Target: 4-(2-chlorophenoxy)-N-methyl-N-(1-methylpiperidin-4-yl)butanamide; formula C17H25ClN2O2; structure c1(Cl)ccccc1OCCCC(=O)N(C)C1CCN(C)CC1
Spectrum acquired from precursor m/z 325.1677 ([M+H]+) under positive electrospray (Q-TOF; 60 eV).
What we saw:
s [>30%] at m/z 98.0969 [C6H12N+].
m [5-30%] at m/z 70.0656 [C4H8N+]; 82.0658 [C5H8N+]; 83.0737 [C5H9N+]; 96.0813 [C6H10N+]; 111.0001 [C6H4Cl+]; 141.0107 [C7H6ClO+].
w [<5%] at m/z 77.0393 [C6H5+]; 91.0547 [C7H7+]; 99.0006 [C5H4Cl+].
